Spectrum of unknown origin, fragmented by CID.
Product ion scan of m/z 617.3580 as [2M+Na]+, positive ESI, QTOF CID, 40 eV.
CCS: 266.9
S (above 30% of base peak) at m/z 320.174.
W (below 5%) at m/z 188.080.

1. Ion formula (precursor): C36H46N6NaO2+
2. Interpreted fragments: 320.174 C18H23N3NaO+
3. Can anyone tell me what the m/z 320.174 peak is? C18H23N3NaO+
4. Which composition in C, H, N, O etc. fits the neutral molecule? C18H23N3O
5. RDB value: 9
6. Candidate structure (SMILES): Cc1ccc(C(C)N(C)C(=O)c2cn3c(n2)CCC3)c(C)c1
